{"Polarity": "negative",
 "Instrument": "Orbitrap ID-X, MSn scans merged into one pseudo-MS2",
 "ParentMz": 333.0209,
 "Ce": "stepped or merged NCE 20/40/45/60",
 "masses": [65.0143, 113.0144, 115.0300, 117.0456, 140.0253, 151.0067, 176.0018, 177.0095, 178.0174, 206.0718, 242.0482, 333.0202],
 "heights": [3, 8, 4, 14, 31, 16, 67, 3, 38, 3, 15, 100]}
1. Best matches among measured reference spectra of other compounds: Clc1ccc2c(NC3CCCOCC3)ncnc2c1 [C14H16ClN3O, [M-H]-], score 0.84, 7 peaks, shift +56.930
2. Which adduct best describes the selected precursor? [M-H]-
3. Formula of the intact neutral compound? C14H11ClN4O2S
4. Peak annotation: 178.0174 C8H5ClN3-; 176.0018 C8H3ClN3-; 140.0253 C8H2N3-
5. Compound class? Benzenoids > Benzene and substituted derivatives > Benzenesulfonamides
6. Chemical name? Chlorsulfaquinoxaline
7. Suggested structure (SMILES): Nc1ccc(S(=O)(=O)Nc2cnc3c(Cl)cccc3n2)cc1
